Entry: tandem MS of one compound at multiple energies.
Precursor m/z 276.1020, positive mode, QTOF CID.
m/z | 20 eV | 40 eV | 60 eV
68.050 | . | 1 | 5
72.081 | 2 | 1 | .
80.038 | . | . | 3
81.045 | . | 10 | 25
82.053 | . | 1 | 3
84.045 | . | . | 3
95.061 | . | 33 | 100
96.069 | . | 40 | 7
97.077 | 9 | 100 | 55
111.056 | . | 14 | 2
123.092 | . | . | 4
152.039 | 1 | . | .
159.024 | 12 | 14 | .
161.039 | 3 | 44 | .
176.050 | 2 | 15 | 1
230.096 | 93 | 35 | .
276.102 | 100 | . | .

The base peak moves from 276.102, C10H18N3O4S+, at the lowest energy to 95.061, C5H7N2+, at the highest.
Question: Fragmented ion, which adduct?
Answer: [M+H]+
Question: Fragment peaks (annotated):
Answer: 230.096 C9H16N3O2S+; 176.050 C5H10N3O2S+; 161.039 C5H9N2O2S+; 159.024 C5H7N2O2S+; 97.077 C5H9N2+; 96.069 C5H8N2+; 95.061 C5H7N2+; 81.045 C4H5N2+
Question: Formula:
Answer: C10H17N3O4S
Question: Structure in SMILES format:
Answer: Cc1cnn(C)c1S(=O)(=O)NC(C(=O)O)C(C)C
